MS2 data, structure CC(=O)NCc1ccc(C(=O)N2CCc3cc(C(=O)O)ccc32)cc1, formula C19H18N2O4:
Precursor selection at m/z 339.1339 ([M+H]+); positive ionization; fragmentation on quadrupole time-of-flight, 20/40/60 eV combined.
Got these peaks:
77.039,0.04 [C6H5+] | 79.054,0.06 [C6H7+] | 89.039,0.23 [C7H5+] | 90.047,0.34 [C7H6+] | 106.065,0.18 [C7H8N+]
116.050,0.04 [C8H6N+] | 118.042,0.39 [C8H6O+] | 134.061,0.17 [C8H8NO+] | 176.071,0.65 [C10H10NO2+] | 280.097,0.11 [C17H14NO3+]
321.124,1.00 [C19H17N2O3+] | 339.132,0.05 [C19H19N2O4+]
